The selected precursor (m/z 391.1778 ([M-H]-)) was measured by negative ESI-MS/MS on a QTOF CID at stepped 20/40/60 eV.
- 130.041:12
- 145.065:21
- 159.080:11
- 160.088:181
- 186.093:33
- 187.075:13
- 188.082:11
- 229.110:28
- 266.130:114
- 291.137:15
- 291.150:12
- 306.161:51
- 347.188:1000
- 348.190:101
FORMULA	C22H24N4O3
FRAGMENTS	347.188 C21H23N4O-, 186.093 C12H12NO-, 160.088 C9H10N3-
SMILES	Cc1cc(C)n2nc(C)c(C(=O)N3CCC(C(=O)O)(c4ccccc4)CC3)c2n1
